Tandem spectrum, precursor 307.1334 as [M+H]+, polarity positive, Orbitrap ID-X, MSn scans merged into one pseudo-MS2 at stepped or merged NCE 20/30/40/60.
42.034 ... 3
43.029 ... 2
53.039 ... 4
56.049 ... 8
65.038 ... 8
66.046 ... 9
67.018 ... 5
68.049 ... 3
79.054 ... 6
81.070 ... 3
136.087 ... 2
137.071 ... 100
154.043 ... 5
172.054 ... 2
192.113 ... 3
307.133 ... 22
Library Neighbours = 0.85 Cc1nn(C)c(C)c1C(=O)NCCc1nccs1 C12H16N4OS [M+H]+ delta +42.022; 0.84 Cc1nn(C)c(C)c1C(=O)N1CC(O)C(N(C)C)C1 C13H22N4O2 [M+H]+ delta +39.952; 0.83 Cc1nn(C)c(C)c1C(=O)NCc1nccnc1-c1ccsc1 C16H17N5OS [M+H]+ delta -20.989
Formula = C13H18N6OS
Precursor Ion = C13H19N6OS+
Fragments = 154.043 C6H8N3S+; 137.071 C7H9N2O+; 68.049 C4H6N+; 67.018 C4H3O+; 56.049 C3H6N+
Smiles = Cc1nnc(N2CC(NC(=O)c3c(C)nn(C)c3C)C2)s1
Name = 1,3,5-trimethyl-N-[1-(5-methyl-1,3,4-thiadiazol-2-yl)azetidin-3-yl]-1H-pyrazole-4-carboxamide
